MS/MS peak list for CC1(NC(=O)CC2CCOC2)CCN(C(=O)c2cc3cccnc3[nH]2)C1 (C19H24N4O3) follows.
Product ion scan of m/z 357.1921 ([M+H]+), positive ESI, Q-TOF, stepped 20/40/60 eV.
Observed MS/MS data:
m_z = [145.040, 357.193, 117.045, 213.161, 84.081, 228.114, 90.034, 245.140, 239.140, 69.034, 113.060, 246.134, 110.060, 130.086];
i = [100, 80, 31, 16, 14, 9, 6, 6, 4, 3, 2, 2, 2, 2];
assignment = ["C8H5N2O+", "C19H25N4O3+", "C7H5N2+", "C11H21N2O2+", "C5H10N+", "C13H14N3O+", "C6H4N+", "C13H17N4O+", "C12H19N2O3+", "C4H5O+", "C6H9O2+", "", "C6H8NO+", "C6H12NO2+"]
CCS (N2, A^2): 181.2
